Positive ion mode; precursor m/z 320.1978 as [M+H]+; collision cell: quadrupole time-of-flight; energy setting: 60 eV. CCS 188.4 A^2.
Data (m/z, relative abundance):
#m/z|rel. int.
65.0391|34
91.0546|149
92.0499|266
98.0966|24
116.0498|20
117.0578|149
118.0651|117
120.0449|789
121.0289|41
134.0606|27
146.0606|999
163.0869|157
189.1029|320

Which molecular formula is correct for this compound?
C17H25N3O3
Which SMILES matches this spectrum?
COC(C)C(=O)Nc1ccc(C(=O)NCCN2CCCC2)cc1
